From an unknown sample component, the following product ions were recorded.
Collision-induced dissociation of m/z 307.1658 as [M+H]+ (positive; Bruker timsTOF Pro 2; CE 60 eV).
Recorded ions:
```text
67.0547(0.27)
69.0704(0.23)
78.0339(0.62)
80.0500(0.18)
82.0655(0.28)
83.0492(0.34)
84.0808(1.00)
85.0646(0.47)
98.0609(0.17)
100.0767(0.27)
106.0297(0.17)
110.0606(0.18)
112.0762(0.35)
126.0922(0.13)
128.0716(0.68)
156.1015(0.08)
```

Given [M+H]+, one obtains M = 307.1658 - 1.0073 = 306.1585 Da.
Formula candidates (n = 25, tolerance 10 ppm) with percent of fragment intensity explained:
C9H22N8O2S -0.4 ppm, 97%
C16H22N2O4 +1.8 ppm, 100%
C10H23N6O3P +5.2 ppm, 97%
C9H19FN8O3 +6.9 ppm, 97%
C14H21F3N2O2 +9.8 ppm, 97%
C16H22N2O4 was retained as the molecular formula: +1.8 ppm, RDBE 7, best fragment agreement.
Product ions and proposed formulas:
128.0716 C6H10NO2+, loss of C10H13NO2
112.0762 C6H10NO+, loss of C10H13NO3
85.0646 C5H9O+, loss of C11H14N2O3
84.0808 C5H10N+, loss of C11H13NO4
83.0492 C5H7O+, loss of C11H16N2O3
82.0655 C5H8N+, loss of C11H15NO4
78.0339 C5H4N+, loss of C11H19NO4
We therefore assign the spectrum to CCOCC1CCN(C(=O)c2ccc(C(=O)OCC)cn2)C1, a compound of formula C16H22N2O4.
